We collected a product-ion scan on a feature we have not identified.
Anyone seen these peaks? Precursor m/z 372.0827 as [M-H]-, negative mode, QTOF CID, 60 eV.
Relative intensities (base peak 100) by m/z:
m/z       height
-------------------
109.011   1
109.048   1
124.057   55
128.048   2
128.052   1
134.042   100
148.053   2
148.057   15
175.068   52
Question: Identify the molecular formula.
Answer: C18H16FN3O3S
Question: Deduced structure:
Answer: Cc1cc(F)ccc1-n1ccc(C(=O)NC(CC(=O)O)c2ccsc2)n1
Question: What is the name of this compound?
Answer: 3-{[1-(4-fluoro-2-methylphenyl)-1H-pyrazol-3-yl]formamido}-3-(thiophen-3-yl)propanoic acid
